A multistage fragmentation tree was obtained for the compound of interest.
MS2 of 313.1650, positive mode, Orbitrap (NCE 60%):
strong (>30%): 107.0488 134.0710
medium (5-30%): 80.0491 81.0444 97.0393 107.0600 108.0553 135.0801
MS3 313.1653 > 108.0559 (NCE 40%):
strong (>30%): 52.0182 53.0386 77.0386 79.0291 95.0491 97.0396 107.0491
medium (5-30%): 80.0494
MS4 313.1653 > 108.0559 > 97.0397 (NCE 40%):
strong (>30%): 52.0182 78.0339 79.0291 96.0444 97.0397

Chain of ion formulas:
C17H21N4O2+ -(C12H15NO2)-> C5H6N3+
1. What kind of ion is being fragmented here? [M+H]+
2. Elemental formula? C17H20N4O2
3. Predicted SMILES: C1C(NC(=O)Cc2ccc(OCC)cc2)CN1c1cnccn1
4. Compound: 2-(4-ethoxyphenyl)-N-[1-(pyrazin-2-yl)azetidin-3-yl]acetamide
